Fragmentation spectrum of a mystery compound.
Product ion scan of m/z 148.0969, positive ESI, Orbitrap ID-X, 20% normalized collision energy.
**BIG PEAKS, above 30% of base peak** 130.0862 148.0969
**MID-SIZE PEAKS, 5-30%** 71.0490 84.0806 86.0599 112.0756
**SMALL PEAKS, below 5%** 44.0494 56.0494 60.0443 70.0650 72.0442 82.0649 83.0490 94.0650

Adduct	[M+H]+
Formula	C6H13NO3
Smiles	OCC1NCCC(O)C1O
Name	Fagomine
Reported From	Morus alba, Castanospermum australe, Xanthocercis zambesiaca, among others
